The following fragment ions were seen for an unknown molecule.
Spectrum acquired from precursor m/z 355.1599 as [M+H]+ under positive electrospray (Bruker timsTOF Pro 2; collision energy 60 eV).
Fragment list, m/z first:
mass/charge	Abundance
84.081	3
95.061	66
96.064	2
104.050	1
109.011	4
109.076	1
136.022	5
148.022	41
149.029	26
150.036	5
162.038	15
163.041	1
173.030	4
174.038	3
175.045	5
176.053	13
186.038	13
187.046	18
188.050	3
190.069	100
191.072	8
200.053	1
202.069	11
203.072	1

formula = C19H22N4OS
smiles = c1ccc2nc(C3CCCN(C(=O)CCc4cnn(C)c4)C3)sc2c1
name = 1-[3-(1,3-benzothiazol-2-yl)piperidin-1-yl]-3-(1-methyl-1H-pyrazol-4-yl)propan-1-one
